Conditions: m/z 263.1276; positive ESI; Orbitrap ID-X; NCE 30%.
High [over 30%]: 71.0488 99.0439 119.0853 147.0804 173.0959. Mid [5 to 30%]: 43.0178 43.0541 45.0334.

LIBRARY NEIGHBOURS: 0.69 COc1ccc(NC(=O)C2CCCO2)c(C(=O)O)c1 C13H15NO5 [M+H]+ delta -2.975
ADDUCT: [M+H-H2O]+
FORMULA: C15H20O5
SMILES: C=C(CO)C12OC1C1(C)C(=CC2=O)C(O)C(O)CC1C
